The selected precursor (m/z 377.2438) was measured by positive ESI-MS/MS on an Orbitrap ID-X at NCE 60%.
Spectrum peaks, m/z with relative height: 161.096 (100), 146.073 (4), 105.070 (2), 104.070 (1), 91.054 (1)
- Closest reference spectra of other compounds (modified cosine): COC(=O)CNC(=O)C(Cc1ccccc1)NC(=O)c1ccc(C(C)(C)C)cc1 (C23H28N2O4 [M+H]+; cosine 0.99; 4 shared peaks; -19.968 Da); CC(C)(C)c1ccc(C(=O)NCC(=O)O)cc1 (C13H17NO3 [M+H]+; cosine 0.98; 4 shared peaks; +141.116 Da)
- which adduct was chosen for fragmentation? [M+H]+
- Candidate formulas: C21H32N2O4 (+0.8 ppm), C11H30F2N8O4 (+1.9 ppm), C14H29F5N6 (-2.3 ppm), C24H31F3 (-3.4 ppm), C20H37ClO4 (-4.0 ppm); 17 CHNOPSFCl formulas within 5 ppm
- Provide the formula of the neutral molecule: C21H32N2O4
- Deduce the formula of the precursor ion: C21H33N2O4+
- What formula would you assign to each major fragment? 161.096 C11H13O+, 146.073 C10H10O+
- Unsaturation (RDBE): 7
- Tentative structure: N(C(=O)c1ccc(C(C)(C)C)cc1)C(CC(C)C)C(=O)NCCC(=O)OC
